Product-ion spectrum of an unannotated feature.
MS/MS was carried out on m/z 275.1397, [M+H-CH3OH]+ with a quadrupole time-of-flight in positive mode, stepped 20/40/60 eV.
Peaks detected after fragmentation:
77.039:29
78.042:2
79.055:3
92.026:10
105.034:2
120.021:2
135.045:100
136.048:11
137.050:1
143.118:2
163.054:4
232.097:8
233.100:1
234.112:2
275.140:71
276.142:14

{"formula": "C16H22N2O4", "smiles": "CNC(=O)C1(COC)CCCN1C(=O)c1ccccc1OC"}
